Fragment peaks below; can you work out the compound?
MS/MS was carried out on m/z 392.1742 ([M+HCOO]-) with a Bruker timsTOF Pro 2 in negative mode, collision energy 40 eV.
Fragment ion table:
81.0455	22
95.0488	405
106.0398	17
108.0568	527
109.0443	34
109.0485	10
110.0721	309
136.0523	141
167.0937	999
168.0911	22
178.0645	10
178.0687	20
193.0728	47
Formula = C17H22FN5O2
Rdbe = 9
Smiles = CNC(=O)Cn1nc(NC(=O)NC(C)c2ccc(C)c(F)c2)cc1C
